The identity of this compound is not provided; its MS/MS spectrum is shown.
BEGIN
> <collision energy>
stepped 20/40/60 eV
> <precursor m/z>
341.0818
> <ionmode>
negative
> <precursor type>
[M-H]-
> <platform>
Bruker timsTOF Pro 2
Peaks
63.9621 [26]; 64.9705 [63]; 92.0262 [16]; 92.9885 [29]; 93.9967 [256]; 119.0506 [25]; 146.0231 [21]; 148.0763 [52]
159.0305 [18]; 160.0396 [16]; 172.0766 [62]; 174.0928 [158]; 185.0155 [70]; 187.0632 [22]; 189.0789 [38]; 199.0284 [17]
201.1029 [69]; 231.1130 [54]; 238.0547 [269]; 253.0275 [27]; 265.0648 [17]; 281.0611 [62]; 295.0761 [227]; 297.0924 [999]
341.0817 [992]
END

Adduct [M-H]- -> M = 341.0818 + 1.0073 = 342.0891 Da
Within 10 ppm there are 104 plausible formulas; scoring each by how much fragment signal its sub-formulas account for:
C12H12F2N6O4 +0.8 ppm, 80%
C14H18N2O6S +1.5 ppm, 83%
C12H20F2N2O3S2 +2.2 ppm, 78%
C8H16F5N4O3P +3.1 ppm, 81%
The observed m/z 64.9705 matches HO2S-, which is contained in C14H18N2O6S and absent from C8H16F5N4O3P.
Fragment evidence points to C14H18N2O6S; deviation +1.5 ppm, 7 rings plus double bonds.
Explaining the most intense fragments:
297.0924 C13H17N2O4S-, loss of carbon dioxide (CO2)
295.0761 C13H15N2O4S-, loss of formic acid (or H2O + CO) (CH2O2)
281.0611 C12H13N2O4S-, loss of acetic acid (C2H4O2)
238.0547 C11H12NO3S-, loss of C3H5NO3
174.0928 C11H12NO-, loss of C3H5NO5S
172.0766 C11H10NO-, loss of C3H7NO5S
93.9967 CH4NO2S-, loss of C13H13NO4
64.9705 HO2S-, loss of C14H16N2O4
Cleavage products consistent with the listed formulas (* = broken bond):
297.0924 *CN(C(=O)c1ccc(OC)c(S(=O)(=O)NC)c1)C1CC1
295.0761 *CN(C(=O)c1ccc(OC)c(S(=O)(=O)NC)c1)C1CC1
281.0611 *N(C(=O)c1ccc(OC)c(S(=O)(=O)NC)c1)C1CC1
93.9967 *S(=O)(=O)NC
Name: 2-{N-cyclopropyl-1-[4-methoxy-3-(methylsulfamoyl)phenyl]formamido}acetic acid; Formula: C14H18N2O6S; SMILES: C(C(=O)O)N(C(=O)c1ccc(OC)c(S(=O)(=O)NC)c1)C1CC1
